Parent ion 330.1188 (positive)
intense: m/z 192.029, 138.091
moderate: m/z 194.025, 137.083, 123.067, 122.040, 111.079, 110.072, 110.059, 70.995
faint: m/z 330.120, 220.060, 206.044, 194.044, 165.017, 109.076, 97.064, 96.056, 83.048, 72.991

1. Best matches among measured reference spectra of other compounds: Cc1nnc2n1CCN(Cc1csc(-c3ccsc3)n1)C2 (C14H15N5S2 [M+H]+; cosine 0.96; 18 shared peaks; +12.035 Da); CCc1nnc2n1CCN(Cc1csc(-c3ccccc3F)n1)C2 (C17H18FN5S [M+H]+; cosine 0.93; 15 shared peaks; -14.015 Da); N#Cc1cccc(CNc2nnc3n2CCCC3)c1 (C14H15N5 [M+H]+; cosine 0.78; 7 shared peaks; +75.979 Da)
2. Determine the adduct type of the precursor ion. [M+H]+
3. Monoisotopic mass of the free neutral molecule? 329.1110
4. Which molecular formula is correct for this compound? C16H16FN5S
5. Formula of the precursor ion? C16H17FN5S+
6. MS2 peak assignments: 192.029 C10H7FNS+; 138.091 C6H10N4+; 137.083 C6H9N4+
7. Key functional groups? tertiary amine, benzene ring, thiazole, aryl fluoride
8. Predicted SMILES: c1(-c2ccc(F)cc2)nc(CN2CCn3c(C)nnc3C2)cs1
9. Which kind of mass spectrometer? Bruker timsTOF Pro 2
10. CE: 40 eV
11. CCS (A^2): 168.7
